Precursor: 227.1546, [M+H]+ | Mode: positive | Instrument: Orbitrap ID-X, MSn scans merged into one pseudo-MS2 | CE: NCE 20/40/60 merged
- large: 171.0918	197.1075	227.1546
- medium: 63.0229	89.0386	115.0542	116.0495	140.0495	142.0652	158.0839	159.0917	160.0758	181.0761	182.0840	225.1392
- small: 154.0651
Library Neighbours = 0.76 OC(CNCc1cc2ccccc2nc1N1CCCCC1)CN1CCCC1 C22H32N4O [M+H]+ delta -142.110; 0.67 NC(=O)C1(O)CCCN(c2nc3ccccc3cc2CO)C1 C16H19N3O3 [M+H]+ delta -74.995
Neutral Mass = 226.1470
Candidate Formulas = C15H18N2 (+1.4 ppm), C5H16F2N8 (+3.2 ppm), C12H19FN2O (-3.6 ppm)
Formula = C15H18N2
Precursor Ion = C15H19N2+
Smiles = Cc1cc(N2CCCCC2)nc2ccccc12
